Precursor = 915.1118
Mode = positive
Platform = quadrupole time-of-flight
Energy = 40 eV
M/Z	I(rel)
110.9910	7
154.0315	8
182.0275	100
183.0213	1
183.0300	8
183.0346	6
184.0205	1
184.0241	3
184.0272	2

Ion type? [2M+H]+. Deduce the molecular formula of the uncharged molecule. C18H20ClN3O5S2. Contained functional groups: amide, sulfonamide, benzene ring, morpholine, thiophene, aryl chloride. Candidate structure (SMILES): CN(CC(=O)Nc1ccc(Cl)c(S(=O)(=O)N2CCOCC2)c1)C(=O)c1cccs1.
